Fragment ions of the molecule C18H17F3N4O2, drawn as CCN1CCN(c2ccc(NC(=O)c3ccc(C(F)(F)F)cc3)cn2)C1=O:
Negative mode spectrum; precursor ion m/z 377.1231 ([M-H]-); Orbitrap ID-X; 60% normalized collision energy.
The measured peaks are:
41.9983 7
145.0271 100
160.0518 7
189.0172 6
